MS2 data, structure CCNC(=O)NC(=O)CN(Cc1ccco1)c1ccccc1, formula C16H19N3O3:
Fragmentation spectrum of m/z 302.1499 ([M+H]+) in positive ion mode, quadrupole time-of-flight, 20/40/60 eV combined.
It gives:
[81.034,100.0] <C5H5O+>, [239.082,7.5] <C14H11N2O2+>, [168.080,6.1] <C12H10N+>, [186.092,5.8] <C12H12NO+>, [257.093,3.7] <C14H13N2O3+>, [106.065,3.4] <C7H8N+>, [167.074,3.3] <C12H9N+>, [213.102,2.8] <C13H13N2O+>
